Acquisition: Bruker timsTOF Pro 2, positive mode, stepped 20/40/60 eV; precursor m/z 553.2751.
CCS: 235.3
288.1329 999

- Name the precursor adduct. [2M+Na]+
- Neutral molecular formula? C13H19N3O3
- PRECURSOR_FORMULA: C26H38N6NaO6+
- For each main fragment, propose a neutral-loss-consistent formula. 288.1329 C13H19N3NaO3+
